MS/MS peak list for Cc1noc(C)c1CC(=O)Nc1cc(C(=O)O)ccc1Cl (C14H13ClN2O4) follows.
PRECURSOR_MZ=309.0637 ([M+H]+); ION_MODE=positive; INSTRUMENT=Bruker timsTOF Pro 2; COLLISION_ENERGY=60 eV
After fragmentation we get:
# MID-SIZE PEAKS
72.9840	78.0339 [C5H4N+]	107.0131 [C6H3O2+]	110.0606 [C6H8NO+]	114.0107	126.0113 [C6H5ClN+]	151.9902 [C7H3ClNO+]
# BIG PEAKS
68.0494 [C4H6N+]	90.0342 [C6H4N+]	98.9999	106.0294 [C6H4NO+]	114.9947	123.9949 [C6H3ClN+]	142.0064 [C6H5ClNO+]	170.0001 [C7H5ClNO2+]
CCS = 175.1
